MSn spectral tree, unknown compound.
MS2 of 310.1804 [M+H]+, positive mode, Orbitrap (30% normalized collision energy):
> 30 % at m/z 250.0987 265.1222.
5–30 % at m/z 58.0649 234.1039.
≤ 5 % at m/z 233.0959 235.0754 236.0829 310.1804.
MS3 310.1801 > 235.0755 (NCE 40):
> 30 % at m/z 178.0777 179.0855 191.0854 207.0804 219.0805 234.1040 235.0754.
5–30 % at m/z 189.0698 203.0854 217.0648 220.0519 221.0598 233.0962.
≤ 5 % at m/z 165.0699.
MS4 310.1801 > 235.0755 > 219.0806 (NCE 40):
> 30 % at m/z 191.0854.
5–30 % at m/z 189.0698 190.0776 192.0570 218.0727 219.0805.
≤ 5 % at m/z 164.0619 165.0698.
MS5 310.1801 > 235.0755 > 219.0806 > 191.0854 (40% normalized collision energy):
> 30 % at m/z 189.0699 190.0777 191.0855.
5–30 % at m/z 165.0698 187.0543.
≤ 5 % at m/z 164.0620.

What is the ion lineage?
C20H24NO2+ -(C4H13N)-> C16H11O2+ -(O)-> C16H11O+ -(CO)-> C15H11+
Formula: C20H23NO2
Class: Alkaloids and derivatives / 6,6a-secoaporphines
Np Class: Alkaloids / Tyrosine alkaloids
Name: Atherosperminine
Smiles: COc1cc(CCN(C)C)c2ccc3ccccc3c2c1OC
